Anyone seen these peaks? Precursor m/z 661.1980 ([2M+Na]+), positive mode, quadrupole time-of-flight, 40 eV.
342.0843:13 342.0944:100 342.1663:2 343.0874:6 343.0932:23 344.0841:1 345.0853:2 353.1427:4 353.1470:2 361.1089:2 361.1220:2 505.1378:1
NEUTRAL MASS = 319.1042
FORMULA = C17H18FNO2S
